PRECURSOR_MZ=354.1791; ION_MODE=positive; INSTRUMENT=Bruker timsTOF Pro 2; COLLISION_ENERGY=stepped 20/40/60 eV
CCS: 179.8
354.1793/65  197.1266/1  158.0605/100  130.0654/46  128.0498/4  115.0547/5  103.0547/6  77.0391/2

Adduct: [M+H]+. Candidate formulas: C10H24ClF4N7 (+0.1 ppm), C18H22F3N3O (+0.9 ppm), C17H30Cl2FNO (+8.4 ppm), C17H24FN3O4 (-9.2 ppm); 45 CHNOPSFCl formulas within 10 ppm. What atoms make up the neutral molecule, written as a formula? C18H22F3N3O. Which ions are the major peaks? 158.0605 C10H8NO+; 130.0654 C9H8N+; 128.0498 C9H6N+. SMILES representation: CC1(C)CN(CC(F)(F)F)CCN1Cc1cc2ccccc2[nH]c1=O. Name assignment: 3-{[2,2-dimethyl-4-(2,2,2-trifluoroethyl)piperazin-1-yl]methyl}-1,2-dihydroquinolin-2-one.
